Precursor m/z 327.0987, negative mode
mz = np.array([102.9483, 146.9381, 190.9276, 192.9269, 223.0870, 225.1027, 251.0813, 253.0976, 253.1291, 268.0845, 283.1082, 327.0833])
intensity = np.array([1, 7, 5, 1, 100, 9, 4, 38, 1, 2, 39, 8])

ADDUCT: [M-H]-
FORMULA: C17H16N2O5
FRAGMENTS: 283.1082 C16H15N2O3-; 253.0976 C15H13N2O2-; 225.1027 C14H13N2O-; 223.0870 C14H11N2O-
CLASS: Naphthyridines
GROUPS: carboxylic acid, methoxy, benzene ring, pyridine
SMILES: COc1cc2nc(O)c3c(C)nc(C)c(C(=O)O)c3c2cc1OC
INSTRUMENT: Orbitrap ID-X
COLLISION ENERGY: 20% (normalized)
